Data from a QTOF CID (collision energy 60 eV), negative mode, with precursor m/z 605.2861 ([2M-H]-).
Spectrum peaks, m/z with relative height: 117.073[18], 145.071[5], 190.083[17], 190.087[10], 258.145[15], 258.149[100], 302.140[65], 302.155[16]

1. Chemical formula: C17H21NO4
2. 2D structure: COc1cccc(C2CC2C(=O)N2CCC(C)(C(=O)O)C2)c1
